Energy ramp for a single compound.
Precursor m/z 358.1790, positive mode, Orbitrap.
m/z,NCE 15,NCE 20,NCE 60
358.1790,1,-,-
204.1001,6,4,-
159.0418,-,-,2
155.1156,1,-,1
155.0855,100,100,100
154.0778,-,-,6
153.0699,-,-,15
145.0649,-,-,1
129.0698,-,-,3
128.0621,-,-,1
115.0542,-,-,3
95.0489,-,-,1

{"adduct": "[M+H]+", "fragments": "155.0855 C12H11+, 153.0699 C12H9+", "formula": "C22H22F3N", "smiles": "FC(F)(F)c1cccc(CCCNC(C)c2cccc3ccccc23)c1", "name": "Cinacalcet"}
